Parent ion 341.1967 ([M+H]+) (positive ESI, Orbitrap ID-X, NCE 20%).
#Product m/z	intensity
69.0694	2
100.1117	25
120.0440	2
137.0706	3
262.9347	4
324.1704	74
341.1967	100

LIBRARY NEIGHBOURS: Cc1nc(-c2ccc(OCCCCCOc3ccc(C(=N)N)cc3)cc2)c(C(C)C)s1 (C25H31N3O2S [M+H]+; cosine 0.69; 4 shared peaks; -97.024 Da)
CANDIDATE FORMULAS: C16H28ClF3N2 (+0.3 ppm), C19H24N4O2 (-1.5 ppm), C10H26FN8O2P (-1.8 ppm), C13H30Cl2N6 (-4.3 ppm); 20 CHNOPSFCl formulas within 5 ppm
FORMULA: C19H24N4O2
GROUPS: benzene ring
NAME: pentamidine
SMILES: N=C(N)c1ccc(OCCCCCOc2ccc(C(=N)N)cc2)cc1
